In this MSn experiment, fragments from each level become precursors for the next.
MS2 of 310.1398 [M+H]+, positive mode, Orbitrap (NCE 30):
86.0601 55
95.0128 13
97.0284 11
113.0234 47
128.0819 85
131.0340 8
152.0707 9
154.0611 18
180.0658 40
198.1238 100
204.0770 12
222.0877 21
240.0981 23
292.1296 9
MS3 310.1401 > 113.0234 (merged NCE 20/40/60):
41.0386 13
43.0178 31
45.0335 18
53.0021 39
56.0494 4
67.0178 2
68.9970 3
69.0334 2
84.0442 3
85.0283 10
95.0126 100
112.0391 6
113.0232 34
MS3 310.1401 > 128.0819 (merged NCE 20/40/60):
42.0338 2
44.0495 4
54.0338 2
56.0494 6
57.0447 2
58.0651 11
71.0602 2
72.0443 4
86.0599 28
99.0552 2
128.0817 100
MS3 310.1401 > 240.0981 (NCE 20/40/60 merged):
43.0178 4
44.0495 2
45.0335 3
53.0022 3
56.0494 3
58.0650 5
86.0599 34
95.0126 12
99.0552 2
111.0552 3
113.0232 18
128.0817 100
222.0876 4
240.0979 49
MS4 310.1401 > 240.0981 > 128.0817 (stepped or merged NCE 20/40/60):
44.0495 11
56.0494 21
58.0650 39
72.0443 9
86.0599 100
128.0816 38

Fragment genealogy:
C14H20N3O5+ -(C9H15N3O2)-> C5H5O3+
C14H20N3O5+ -(C9H10O4)-> C5H10N3O+
C14H20N3O5+ -(C4H6O)-> C10H14N3O4+ -(C5H4O3)-> C5H10N3O+
1. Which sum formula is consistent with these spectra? C14H19N3O5
2. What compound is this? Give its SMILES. CC(C)c1nc(C2CN(C(=O)C3(C(=O)O)CC3)CCO2)no1
